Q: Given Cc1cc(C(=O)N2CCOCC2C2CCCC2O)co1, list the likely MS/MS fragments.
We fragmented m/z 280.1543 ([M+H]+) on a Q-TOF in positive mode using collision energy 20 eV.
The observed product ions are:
mz <- c(280.1545, 262.1442, 194.0817, 154.1232, 152.0709, 109.0287, 86.0598)
int <- c(23, 84, 33, 21, 16, 100, 12)
annotation <- c("C15H22NO4+", "C15H20NO3+", "C10H12NO3+", "C9H16NO+", "C8H10NO2+", "C6H5O2+", "C4H8NO+")
